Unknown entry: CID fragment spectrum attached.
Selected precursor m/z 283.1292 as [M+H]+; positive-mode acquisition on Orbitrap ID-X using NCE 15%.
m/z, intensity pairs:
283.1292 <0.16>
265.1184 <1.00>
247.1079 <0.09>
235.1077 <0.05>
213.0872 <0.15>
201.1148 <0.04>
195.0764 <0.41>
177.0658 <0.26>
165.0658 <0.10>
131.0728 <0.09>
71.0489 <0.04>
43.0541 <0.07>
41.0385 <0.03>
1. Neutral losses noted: H2O (water) to 265.1184; C4H8O2 (C4H8O2) to 195.0764
2. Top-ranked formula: C13H18N2O5
3. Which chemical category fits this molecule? Benzenoids / Benzene and substituted derivatives
4. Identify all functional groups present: amide, alcohol, nitro, benzene ring
5. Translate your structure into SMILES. CC(C)C(=O)NC(CO)C(O)c1ccc([N+](=O)[O-])cc1
6. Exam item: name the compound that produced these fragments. Corynecin III
